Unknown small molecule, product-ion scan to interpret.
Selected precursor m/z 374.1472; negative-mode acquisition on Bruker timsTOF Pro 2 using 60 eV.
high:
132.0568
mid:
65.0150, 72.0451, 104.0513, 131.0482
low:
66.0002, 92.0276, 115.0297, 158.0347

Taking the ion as [M-H]-, the neutral mass is 374.1472 + 1.0073 = 375.1545 Da.
Taking C17H21N5O5 from the 83 candidates at 10 ppm (+0.6 ppm error, RDBE 10).
Top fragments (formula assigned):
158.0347 C8H4N3O-, loss of C9H16N2O4
132.0568 C7H6N3-, loss of C10H14N2O5
115.0297 C7H3N2-, loss of C10H17N3O5
72.0451 C3H6NO-, loss of C14H14N4O4
66.0002 C3NO-, loss of C14H20N4O4
Observed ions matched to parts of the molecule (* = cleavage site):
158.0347 *C(=O)c1cnn2ccc(C)nc12
132.0568 *c1cnn2ccc(C)nc12
Formula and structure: C17H21N5O5; C(=O)(c1cnn2ccc(C)nc12)N1CCOC(CN(CC(=O)O)C(C)=O)C1
